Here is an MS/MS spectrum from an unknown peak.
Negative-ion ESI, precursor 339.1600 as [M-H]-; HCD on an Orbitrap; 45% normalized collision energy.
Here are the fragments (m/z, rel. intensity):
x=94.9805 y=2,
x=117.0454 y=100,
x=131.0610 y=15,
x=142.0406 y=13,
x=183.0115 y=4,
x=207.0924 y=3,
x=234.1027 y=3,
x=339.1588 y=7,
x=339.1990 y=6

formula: C22H20N4
rdbe: 15
smiles: c1(NCc2ccccc2)nc(NCc2ccccc2)c2ccccc2n1
name: DBeQ
